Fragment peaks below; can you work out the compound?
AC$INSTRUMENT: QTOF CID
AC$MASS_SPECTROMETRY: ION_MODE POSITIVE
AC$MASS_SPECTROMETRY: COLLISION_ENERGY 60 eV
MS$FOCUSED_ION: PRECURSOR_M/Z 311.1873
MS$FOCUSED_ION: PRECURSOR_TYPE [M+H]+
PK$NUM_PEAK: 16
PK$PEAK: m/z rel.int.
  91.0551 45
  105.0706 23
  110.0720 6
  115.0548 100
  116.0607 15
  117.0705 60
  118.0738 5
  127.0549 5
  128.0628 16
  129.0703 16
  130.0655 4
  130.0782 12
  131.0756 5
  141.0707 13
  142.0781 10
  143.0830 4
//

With [M+H]+ as the ion type, we get M = 311.1873 - 1.0073 = 310.1800.
Taking C18H22N4O from the 24 candidates at 10 ppm (+2.1 ppm error, RDBE 10).
Reading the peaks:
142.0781 C11H10+, loss of C7H13N4O
141.0707 C11H9+, loss of C7H14N4O
130.0782 C10H10+, loss of C8H13N4O
129.0703 C10H9+, loss of C8H14N4O
128.0628 C10H8+, loss of C8H15N4O
117.0705 C9H9+, loss of C9H14N4O
115.0548 C9H7+, loss of C9H16N4O
105.0706 C8H9+, loss of C10H14N4O
91.0551 C7H7+, loss of C11H16N4O
Which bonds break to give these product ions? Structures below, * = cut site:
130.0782 *C1(c2ccccc2C)CC1
129.0703 *C1(c2ccccc2C)CC1
128.0628 *CC1(c2ccccc2*)CC1
117.0705 *c1ccccc1C1(*)CC1
Match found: C18H22N4O / Cc1ccccc1C1(CNC(=O)Cn2cc(C3CC3)nn2)CC1
